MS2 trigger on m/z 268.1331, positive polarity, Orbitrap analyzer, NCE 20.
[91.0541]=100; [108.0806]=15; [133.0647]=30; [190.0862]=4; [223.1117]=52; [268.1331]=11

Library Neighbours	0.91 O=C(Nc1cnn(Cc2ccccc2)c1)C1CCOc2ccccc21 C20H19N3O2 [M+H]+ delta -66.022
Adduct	[M+H]+
Formula	C17H17NO2
Neutral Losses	CH3NO (formamide (or NH3 + CO)) to 223.1117
Smiles	O=C(NCc1ccccc1)C1CCOc2ccccc21
